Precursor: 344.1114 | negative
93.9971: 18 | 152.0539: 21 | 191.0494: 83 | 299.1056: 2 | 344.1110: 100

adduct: [M-H]-
formula: C14H23N3O3S2
precursor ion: C14H22N3O3S2-
rdbe: 5
groups: sulfonamide; urea; pyrrolidine; thiophene
smiles: CC(C)(CNC(=O)N1CCCC1c1cccs1)NS(C)(=O)=O
instrument: Bruker timsTOF Pro 2
collision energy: 20 eV
ccs: 179.4
